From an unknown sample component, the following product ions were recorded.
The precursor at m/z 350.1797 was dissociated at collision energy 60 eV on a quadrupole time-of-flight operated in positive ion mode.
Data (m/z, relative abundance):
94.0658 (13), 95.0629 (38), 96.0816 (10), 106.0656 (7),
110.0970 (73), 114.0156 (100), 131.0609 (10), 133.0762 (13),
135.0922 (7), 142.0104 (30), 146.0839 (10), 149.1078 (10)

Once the [M+H]+ adduct is accounted for, M = 350.1797 - 1.0073 = 349.1724 Da.
Mass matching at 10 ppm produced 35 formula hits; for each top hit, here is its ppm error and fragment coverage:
C14H22F3N5O2 -0.4 ppm, 97%
C15H26F2N3O2P -1.9 ppm, 97%
C17H21F2N5O +2.9 ppm, 100%
C10H24N9O3P -4.4 ppm, 97%
Assigned: C17H21F2N5O; ppm error +2.9; rings + double bonds 9.
The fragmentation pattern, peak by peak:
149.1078 C9H13N2+, loss of C8H9F2N3O
142.0104 C6H2F2NO+, loss of C11H20N4
135.0922 C8H11N2+, loss of C9H11F2N3O
133.0762 C8H9N2+, loss of C9H13F2N3O
131.0609 C8H7N2+, loss of C9H15F2N3O
114.0156 C5H2F2N+, loss of C12H20N4O
110.0970 C7H12N+, loss of C10H10F2N4O
106.0656 C7H8N+, loss of C10H14F2N4O
96.0816 C6H10N+, loss of C11H12F2N4O
The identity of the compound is CN1CCCC(CNC(=O)c2ncc(F)cc2F)C1c1ccnn1C, formula C17H21F2N5O.
WARNING: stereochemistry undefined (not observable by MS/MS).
